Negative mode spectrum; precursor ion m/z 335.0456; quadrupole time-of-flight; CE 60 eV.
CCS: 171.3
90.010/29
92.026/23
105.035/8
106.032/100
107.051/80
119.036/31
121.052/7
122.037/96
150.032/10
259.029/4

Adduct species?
[M-H]-
Formula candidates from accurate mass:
C13H12N4O5S (+0.1 ppm), C21H11ClF2 (+3.4 ppm), C12H23Cl2FOS2 (-6.7 ppm), C7H12ClF3N6O4 (-9.5 ppm); 114 CHNOPSFCl formulas within 10 ppm
Based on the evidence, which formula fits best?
C13H12N4O5S
Fragment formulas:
119.036 C5H3N4-; 107.051 C7H7O-; 105.035 C7H5O-; 92.026 C4H2N3-; 90.010 C4N3-
Fragment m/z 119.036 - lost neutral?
C8H8O5S
What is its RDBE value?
10
Structure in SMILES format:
Cc1cc(C(=O)O)c(O)c(S(=O)(=O)Nc2nn(C)cc2C#N)c1
Molecule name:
3-[(4-cyano-1-methyl-1H-pyrazol-3-yl)sulfamoyl]-2-hydroxy-5-methylbenzoic acid
